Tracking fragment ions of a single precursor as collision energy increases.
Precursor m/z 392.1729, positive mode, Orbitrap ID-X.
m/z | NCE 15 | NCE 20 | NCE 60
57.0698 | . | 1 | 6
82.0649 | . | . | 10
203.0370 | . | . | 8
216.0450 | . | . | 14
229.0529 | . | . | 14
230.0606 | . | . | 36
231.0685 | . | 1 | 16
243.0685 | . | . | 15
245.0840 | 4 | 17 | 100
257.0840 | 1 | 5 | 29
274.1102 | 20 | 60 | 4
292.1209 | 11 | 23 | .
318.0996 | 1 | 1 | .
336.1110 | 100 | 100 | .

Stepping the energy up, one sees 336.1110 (C16H19ClN3O3+) lose its lead to 245.0840 (C14H14ClN2+).
{"adduct": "[M+H]+", "formula": "C20H26ClN3O3", "smiles": "c1c(Cl)ncc2ccc(C(C)(O)C3CCN(C(=O)OC(C)(C)C)CC3)nc12"}
